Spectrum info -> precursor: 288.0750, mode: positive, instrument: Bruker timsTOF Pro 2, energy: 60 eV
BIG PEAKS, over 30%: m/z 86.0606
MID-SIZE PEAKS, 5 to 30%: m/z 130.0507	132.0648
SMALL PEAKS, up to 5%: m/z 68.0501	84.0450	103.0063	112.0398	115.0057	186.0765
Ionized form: [M+H]+. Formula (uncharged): C11H14ClN3O4. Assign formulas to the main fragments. 132.0648 C5H10NO3+; 130.0507 C5H8NO3+; 115.0057 C4H4ClN2+; 86.0606 C4H8NO+. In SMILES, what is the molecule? c1(Cl)cnn(CCC(=O)N2CCOCC2C(=O)O)c1. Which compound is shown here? 4-[3-(4-chloro-1H-pyrazol-1-yl)propanoyl]morpholine-3-carboxylic acid.
